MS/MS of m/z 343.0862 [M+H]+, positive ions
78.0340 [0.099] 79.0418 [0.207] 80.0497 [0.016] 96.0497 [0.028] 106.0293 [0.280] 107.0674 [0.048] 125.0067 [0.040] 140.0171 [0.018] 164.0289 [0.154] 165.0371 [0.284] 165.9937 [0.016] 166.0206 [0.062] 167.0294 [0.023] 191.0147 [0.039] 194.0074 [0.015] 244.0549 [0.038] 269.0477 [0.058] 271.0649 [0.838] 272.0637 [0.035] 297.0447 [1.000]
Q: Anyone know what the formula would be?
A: C16H14N4O3S
Q: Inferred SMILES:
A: CCOC(=O)Nc1nc2ccc(NC(=O)c3ccncc3)cc2s1
Q: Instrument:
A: Bruker timsTOF Pro 2
Q: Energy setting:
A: 40 eV
Q: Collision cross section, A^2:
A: 187.8
